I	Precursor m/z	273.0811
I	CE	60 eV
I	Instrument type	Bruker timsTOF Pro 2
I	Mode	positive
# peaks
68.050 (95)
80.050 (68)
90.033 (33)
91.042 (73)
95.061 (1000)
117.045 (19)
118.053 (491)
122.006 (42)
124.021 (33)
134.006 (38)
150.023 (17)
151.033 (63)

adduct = [M+H]+
neutral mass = 272.0732
precursor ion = C13H13N4OS+
fragments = 151.033 C7H7N2S+, 134.006 C7H4NS+, 95.061 C5H7N2+, 80.050 C5H6N+
formula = C13H12N4OS
rdbe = 10
groups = amide; benzene ring; pyrazole
smiles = c1c(CC(=O)Nc2ccc3sncc3c2)cnn1C
